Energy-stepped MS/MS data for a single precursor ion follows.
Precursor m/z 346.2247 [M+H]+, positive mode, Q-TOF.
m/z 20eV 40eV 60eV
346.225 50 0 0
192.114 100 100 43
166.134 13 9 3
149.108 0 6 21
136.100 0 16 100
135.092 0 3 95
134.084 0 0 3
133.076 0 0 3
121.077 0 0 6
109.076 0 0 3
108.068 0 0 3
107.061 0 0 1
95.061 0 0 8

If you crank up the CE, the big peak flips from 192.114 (C10H14N3O+) to 136.100 (C8H12N2+).
Fragments: 192.114 C10H14N3O+, 166.134 C9H16N3+, 149.108 C9H13N2+, 136.100 C8H12N2+, 135.092 C8H11N2+
Formula: C18H27N5O2
Smiles: Cc1cn2c(n1)C(CNC(=O)NC1CCN(C3CCC3)C1=O)CCC2
